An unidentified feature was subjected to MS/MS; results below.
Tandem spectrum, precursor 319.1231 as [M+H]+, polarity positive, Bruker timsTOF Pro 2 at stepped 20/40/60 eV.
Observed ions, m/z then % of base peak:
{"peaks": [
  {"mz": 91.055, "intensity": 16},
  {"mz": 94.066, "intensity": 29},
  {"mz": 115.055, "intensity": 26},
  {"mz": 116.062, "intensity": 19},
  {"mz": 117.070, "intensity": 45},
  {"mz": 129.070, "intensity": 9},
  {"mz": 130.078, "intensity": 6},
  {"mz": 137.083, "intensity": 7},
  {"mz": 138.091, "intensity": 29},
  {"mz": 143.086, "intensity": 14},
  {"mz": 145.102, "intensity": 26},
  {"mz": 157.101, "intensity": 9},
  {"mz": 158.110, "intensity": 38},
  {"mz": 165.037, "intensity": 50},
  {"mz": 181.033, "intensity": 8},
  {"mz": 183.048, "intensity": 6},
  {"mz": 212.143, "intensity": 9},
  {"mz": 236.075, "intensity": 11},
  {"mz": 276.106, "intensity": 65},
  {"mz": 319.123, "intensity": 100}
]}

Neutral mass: 318.1150
Anyone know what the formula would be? C15H18N4O2S
RDBE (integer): 9
Structural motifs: benzene ring
Can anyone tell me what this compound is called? 1-cyclopropyl-5-[1-(2,3-dihydro-1H-indene-5-sulfonyl)ethyl]-1H-1,2,3,4-tetrazole
Elucidated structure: CC(c1nnnn1C1CC1)S(=O)(=O)c1ccc2c(c1)CCC2
